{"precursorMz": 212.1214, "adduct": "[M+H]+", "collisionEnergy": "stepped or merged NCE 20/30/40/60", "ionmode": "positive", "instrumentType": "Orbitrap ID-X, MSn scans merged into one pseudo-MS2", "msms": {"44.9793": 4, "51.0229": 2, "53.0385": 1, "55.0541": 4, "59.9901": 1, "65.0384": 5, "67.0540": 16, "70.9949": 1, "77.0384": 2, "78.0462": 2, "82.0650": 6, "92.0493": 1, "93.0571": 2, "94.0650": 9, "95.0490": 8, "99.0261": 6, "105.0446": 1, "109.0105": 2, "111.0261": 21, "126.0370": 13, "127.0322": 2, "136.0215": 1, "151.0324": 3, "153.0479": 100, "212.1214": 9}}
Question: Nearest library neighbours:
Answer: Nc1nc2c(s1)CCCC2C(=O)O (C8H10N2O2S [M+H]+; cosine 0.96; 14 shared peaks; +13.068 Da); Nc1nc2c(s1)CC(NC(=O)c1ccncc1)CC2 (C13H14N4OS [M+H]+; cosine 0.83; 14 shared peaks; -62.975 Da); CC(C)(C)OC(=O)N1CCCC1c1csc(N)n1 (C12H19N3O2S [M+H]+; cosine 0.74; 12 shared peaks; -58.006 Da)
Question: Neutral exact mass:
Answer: 211.1143
Question: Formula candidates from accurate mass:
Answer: C10H17N3S (-0.9 ppm), C9H19ClFNO (+1.0 ppm), C8H19FNO2P (+1.8 ppm); 4 CHNOPSFCl formulas within 5 ppm
Question: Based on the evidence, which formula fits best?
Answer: C10H17N3S
Question: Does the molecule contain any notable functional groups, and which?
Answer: secondary amine, thiazole
Question: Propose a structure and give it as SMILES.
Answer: CCCNC1CCc2nc(N)sc2C1
